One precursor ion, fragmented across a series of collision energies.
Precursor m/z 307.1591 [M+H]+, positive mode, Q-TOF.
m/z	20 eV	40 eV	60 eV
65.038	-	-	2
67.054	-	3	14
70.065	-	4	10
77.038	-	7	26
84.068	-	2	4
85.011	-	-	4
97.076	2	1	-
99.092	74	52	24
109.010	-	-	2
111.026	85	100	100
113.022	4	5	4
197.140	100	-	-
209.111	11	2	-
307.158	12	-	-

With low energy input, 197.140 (C9H17N4O+) is the prominent product ion; with high energy input, 111.026 (C6H7S+) is.
Fragments	209.111 C11H17N2S+, 197.140 C9H17N4O+, 111.026 C6H7S+, 99.092 C5H11N2+, 70.065 C4H8N+, 67.054 C5H7+
Formula	C15H22N4OS
Smiles	CCc1nnc(CN2CCN(C(C)c3ccsc3)CC2)o1
